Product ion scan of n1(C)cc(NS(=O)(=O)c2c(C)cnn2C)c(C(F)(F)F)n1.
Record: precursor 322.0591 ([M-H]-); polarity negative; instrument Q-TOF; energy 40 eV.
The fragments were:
- 95.0614;54
- 149.0214;8
- 158.0151;2
- 159.0235;100
- 160.0227;5
- 164.0440;42
- 202.0535;2
- 225.9901;2
- 242.0660;4
- 243.0737;9
- 307.0357;38
- 322.0595;51
Ion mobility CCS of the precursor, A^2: 161.5
